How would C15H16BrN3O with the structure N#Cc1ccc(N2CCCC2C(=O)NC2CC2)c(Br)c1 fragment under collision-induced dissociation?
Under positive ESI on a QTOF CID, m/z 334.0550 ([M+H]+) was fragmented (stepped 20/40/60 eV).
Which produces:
m/z & rel_int \\
249.0024 & 100 \\
206.9561 & 30 \\
179.9449 & 11 \\
207.9526 & 10 \\
155.0607 & 6 \\
334.0550 & 4 \\
169.0767 & 3 \\
